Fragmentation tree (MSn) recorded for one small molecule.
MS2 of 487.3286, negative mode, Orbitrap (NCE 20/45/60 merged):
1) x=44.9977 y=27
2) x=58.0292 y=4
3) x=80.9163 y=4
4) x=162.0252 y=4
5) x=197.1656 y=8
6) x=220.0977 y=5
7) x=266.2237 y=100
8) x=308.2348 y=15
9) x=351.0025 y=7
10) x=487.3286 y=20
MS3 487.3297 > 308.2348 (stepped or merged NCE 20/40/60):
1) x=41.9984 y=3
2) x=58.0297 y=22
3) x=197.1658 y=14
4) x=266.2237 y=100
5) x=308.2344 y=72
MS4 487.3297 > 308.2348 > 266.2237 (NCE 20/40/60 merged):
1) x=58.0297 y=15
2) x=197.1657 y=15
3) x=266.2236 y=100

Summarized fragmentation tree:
C27H43N4O4- -(C10H13NO2)-> C17H30N3O2- -(C2H2O)-> C15H28N3O-
- How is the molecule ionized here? [M-H]-
- Suggest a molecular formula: C27H44N4O4
- Identify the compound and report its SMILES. CCOC(=O)c1[nH]c(C)c(CCC(=O)N2CCCC(C(=O)NCCCN3CCCCCC3)C2)c1C
